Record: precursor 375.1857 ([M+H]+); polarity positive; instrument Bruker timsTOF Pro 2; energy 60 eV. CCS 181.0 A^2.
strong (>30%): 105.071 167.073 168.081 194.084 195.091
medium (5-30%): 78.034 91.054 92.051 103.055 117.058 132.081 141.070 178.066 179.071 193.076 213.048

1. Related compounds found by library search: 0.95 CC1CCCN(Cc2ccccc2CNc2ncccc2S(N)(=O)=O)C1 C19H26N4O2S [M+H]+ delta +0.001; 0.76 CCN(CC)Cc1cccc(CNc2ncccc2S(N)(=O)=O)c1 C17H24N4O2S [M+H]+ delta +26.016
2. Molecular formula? C19H26N4O2S
3. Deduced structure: CC1CCCCN1Cc1ccccc1CNc1ncccc1S(N)(=O)=O
